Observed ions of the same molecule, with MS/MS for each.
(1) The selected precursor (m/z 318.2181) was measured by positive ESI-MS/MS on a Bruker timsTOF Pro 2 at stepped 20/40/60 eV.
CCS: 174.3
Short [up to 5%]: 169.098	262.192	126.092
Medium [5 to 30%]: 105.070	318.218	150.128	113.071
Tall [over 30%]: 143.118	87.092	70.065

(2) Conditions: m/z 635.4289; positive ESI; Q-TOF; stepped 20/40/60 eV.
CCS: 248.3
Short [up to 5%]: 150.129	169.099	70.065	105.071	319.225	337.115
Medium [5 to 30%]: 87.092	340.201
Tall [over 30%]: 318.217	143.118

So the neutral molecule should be 317.2108 from 318.2181 as [M+H]+; 317.2108 from 635.4289 as [2M+H]+.
What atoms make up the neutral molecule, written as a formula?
C18H27N3O2
Write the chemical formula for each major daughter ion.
from the [2M+H]+ precursor, 318.217 C18H28N3O2+, 169.099 C8H13N2O2+, 150.129 C10H16N+, 143.118 C7H15N2O+, 87.092 C4H11N2+
Compound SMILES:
C(=O)(CC)N1CCC(NC(=O)NCCCc2ccccc2C)C1
